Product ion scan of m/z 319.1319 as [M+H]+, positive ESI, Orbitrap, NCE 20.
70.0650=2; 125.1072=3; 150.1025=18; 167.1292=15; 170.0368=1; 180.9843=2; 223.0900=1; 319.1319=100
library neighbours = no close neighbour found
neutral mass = 318.1247
formula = C16H19ClN4O
fragments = 167.1292 C8H15N4+, 150.1025 C8H12N3+, 125.1072 C7H13N2+
groups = amide; benzene ring; pyrazole; aryl chloride
smiles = CCn1nc(C)c(C=NNC(=O)Cc2ccc(Cl)cc2)c1C
